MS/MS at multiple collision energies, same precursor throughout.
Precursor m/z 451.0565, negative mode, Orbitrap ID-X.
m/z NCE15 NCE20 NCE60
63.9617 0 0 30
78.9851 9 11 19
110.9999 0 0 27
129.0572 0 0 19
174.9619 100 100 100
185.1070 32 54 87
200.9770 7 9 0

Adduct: [M-H]-
Fragments: 174.9619 C6H4ClO2S-
Formula: C20H21ClN2O4S2
Smiles: O=S1(=O)CC(NCCc2c[nH]c3ccccc23)C(S(=O)(=O)c2ccc(Cl)cc2)C1
